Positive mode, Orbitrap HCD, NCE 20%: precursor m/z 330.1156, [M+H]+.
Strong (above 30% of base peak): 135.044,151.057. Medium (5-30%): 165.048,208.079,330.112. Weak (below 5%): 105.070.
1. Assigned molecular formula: C18H19NO3S
2. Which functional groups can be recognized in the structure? ester; amide; methoxy; benzene ring; thiophene
3. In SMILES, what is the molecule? COC(=O)c1ccc(C(=O)N(CCc2cccs2)C2CC2)cc1
